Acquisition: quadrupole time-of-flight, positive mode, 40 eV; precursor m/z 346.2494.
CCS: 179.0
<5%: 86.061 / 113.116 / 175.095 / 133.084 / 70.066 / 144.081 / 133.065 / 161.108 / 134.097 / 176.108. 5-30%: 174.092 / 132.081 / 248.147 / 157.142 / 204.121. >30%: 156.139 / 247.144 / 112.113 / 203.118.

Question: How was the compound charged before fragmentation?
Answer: [M+H]+
Question: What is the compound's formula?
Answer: C20H31N3O2
Question: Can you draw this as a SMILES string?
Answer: CC(=O)Nc1cccc2c1CCN(CC(O)CN1CCC(C)CC1)C2
